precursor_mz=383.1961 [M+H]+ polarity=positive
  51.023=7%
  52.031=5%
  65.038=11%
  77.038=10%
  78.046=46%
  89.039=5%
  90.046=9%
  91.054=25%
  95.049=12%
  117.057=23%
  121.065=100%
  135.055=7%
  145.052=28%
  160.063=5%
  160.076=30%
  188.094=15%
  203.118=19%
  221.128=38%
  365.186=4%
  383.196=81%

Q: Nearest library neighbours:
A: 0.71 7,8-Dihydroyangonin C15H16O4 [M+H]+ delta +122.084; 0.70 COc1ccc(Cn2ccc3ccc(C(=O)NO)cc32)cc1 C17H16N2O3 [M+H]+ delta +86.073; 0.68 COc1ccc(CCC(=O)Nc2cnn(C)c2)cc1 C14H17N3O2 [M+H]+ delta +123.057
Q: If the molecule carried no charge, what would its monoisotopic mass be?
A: 382.1893
Q: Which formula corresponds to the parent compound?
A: C22H26N2O4
Q: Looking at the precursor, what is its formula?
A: C22H27N2O4+
Q: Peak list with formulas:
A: 221.128 C12H17N2O2+, 160.076 C10H10NO+, 145.052 C9H7NO+, 121.065 C8H9O+, 78.046 C6H6+
Q: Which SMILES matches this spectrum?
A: COc1ccc(CCC(=O)Nc2ccc(OC)c(N3CCCCC3=O)c2)cc1
Q: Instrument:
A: Orbitrap ID-X, MSn scans merged into one pseudo-MS2
Q: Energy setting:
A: merged NCE 20/40/45/60
